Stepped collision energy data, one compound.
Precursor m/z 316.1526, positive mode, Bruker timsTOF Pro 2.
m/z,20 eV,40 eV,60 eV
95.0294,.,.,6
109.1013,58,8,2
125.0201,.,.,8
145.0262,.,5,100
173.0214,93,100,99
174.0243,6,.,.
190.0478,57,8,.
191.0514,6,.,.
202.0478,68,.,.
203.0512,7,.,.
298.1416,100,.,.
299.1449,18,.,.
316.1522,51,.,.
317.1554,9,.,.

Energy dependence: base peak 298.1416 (C16H19F3NO+) at low CE -> 145.0262 (C7H4F3+) at high CE.
Adduct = [M+H]+
Formula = C16H20F3NO2
Smiles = O=C(NCC1CCCC(CO)C1)c1cccc(C(F)F)c1F
